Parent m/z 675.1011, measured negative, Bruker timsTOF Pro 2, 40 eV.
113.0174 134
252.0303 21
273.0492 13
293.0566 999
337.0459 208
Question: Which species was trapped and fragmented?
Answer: [2M-H]-
Question: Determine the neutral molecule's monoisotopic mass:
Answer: 338.0537
Question: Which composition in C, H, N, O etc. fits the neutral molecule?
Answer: C15H12F2N2O3S
Question: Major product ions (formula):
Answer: 293.0566 C14H11F2N2OS-, 113.0174 C4H5N2S-
Question: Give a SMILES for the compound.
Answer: O=C(O)c1csc(CNC(=O)C2CC2c2ccc(F)cc2F)n1
